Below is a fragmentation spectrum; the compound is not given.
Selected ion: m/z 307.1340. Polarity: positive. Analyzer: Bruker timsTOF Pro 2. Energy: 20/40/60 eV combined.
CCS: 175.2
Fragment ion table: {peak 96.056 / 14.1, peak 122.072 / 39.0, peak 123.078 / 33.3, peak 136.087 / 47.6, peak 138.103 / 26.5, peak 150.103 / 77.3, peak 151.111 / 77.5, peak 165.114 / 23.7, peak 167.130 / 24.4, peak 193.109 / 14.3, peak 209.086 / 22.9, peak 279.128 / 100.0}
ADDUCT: [M+H]+
FRAGMENTS: 167.130 C8H15N4+; 150.103 C8H12N3+; 138.103 C7H12N3+; 136.087 C7H10N3+; 122.072 C6H8N3+
FORMULA: C13H18N6OS
RDBE: 8
SMILES: O=C(NCc1nnc2n1CCCCC2)c1snnc1CC
